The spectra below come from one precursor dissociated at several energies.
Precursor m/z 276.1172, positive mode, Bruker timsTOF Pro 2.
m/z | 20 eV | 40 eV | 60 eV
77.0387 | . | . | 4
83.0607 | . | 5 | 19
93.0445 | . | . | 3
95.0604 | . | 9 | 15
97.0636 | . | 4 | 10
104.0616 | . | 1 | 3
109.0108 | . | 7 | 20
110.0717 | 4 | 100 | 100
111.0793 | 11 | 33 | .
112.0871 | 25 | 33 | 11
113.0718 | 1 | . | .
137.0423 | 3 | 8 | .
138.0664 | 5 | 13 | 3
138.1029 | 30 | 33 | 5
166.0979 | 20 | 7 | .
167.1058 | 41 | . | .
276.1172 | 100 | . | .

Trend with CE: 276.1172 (C14H18N3OS+) dominant early, 110.0717 (C5H8N3+) dominant late.
{"adduct": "[M+H]+", "fragments": "167.1058 C8H13N3O+, 166.0979 C8H12N3O+, 138.1029 C7H12N3+, 138.0664 C6H8N3O+, 112.0871 C5H10N3+, 110.0717 C5H8N3+, 109.0108 C6H5S+, 95.0604 C5H7N2+", "formula": "C14H17N3OS", "smiles": "N(C(=O)C(C)Sc1ccccc1)c1cc(C)nn1C"}
